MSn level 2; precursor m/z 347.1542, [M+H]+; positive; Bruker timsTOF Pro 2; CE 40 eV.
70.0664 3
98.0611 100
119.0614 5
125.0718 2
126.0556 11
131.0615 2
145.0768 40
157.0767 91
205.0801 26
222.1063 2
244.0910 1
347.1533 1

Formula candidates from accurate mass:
C11H28Cl2N6S (-1.1 ppm), C17H22N4O2S (+1.7 ppm), C14H23F5N2S (-9.5 ppm), C13H26Cl2F2N4 (-9.6 ppm); 70 CHNOPSFCl formulas within 10 ppm
Chemical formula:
C17H22N4O2S
Which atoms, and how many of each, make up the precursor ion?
C17H23N4O2S+
In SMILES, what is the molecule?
CSCCC(NC(=O)CN1CCCC1=O)c1nc2ccccc2[nH]1
